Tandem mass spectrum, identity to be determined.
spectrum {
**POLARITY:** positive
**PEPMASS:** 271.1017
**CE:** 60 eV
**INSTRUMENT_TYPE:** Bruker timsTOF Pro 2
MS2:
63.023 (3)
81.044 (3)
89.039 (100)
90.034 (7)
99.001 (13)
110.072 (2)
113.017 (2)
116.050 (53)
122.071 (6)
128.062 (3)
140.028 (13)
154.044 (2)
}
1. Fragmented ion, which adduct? [M+H]+
2. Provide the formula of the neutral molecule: C14H14N4S
3. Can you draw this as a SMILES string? C=CCn1c(C)nnc1SCc1cccc(C#N)c1
